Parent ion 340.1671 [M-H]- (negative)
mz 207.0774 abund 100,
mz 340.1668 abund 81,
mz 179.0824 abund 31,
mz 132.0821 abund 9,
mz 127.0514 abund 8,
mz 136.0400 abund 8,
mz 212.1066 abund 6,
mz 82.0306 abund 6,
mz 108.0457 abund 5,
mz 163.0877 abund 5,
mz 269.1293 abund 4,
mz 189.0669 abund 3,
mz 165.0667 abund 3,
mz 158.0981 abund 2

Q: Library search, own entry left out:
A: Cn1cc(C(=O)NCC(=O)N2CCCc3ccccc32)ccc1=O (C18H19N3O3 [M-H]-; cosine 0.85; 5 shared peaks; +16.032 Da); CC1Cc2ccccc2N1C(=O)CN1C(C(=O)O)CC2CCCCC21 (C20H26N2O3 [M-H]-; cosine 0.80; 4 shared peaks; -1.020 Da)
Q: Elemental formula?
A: C19H23N3O3
Q: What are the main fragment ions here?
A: 207.0774 C10H11N2O3-, 179.0824 C9H11N2O2-, 136.0400 C7H6NO2-, 132.0821 C9H10N-, 127.0514 C5H7N2O2-
Q: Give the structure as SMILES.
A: CCNC(=O)CNC(=O)c1ccoc1CN1c2ccccc2CC1C
Q: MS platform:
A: Bruker timsTOF Pro 2
Q: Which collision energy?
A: 20 eV
Q: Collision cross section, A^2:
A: 187.0
